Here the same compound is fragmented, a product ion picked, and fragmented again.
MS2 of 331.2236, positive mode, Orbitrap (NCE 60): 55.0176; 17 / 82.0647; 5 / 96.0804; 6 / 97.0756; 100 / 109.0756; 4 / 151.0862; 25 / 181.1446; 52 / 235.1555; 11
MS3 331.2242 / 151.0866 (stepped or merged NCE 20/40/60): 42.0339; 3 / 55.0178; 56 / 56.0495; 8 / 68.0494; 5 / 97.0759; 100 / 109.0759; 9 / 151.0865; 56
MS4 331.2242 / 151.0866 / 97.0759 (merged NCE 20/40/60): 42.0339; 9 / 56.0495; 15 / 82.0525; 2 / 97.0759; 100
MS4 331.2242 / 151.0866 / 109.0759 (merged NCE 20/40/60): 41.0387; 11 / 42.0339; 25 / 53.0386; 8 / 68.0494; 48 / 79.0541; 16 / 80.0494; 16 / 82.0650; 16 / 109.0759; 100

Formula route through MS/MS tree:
C17H27N6O+, minus C9H16N4 gives C8H11N2O+, minus C3H2O gives C5H9N2+
C17H27N6O+, minus C9H16N4 gives C8H11N2O+, minus C2H2O gives C6H9N2+
What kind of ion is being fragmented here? [M+H]+. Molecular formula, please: C17H26N6O. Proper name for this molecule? 3-(3,5-DIMETHYL-1H-PYRAZOL-1-YL)-1-[4-(4-ETHYL-4H-1,2,4-TRIAZOL-3-YL)PIPERIDIN-1-YL]PROPAN-1-ONE. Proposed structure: CCn1cnnc1C1CCN(C(=O)CCn2nc(C)cc2C)CC1.
